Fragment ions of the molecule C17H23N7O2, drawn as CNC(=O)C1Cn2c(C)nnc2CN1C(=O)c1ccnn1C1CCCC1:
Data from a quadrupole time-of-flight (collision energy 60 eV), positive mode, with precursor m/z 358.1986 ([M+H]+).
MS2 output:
**large, above 30% of base peak** 95.0243
**medium, 5-30%** 96.0559 137.0827 136.0511
**small, below 5%** 152.0454 190.0726 108.0557 81.0450 110.0714 164.0452
CCS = 189.2
